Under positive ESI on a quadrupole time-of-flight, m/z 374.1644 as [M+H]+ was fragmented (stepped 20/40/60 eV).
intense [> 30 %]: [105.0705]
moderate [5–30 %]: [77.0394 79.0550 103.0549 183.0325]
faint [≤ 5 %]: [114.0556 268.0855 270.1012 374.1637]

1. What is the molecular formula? C20H24ClN3O2
2. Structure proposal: CCN(Cc1ccccc1C)c1ncc(C(=O)N2CCOCC2)cc1Cl
